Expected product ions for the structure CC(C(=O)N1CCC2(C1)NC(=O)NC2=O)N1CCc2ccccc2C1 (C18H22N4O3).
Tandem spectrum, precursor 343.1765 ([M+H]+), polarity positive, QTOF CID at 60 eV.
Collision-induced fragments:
91.054:14 105.070:16 115.054:27 117.070:61 119.085:17 131.072:6 131.086:6 132.083:8 144.080:5 145.091:6 159.104:6 160.113:100
